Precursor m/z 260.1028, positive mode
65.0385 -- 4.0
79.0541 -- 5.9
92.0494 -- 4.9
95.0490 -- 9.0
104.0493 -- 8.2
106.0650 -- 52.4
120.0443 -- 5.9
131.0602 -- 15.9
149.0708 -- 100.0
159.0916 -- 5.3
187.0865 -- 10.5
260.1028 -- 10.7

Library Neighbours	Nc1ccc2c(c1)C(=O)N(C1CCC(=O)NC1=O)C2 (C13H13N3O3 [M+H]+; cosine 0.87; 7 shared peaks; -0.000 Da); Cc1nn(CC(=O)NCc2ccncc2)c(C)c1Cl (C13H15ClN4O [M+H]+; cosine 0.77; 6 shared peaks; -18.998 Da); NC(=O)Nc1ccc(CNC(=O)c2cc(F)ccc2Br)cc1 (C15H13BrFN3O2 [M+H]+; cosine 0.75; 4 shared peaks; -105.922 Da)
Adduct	[M+H]+
Formula	C13H13N3O3
Class	Organoheterocyclic compounds > Isoindoles and derivatives > Isoindolines
Smiles	C1c2c(N)cccc2C(=O)N1C1CCC(=O)NC1=O
Name	Lenalidomide
Instrument	Orbitrap ID-X, MSn scans merged into one pseudo-MS2
Collision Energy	stepped or merged NCE 15/20/40/60
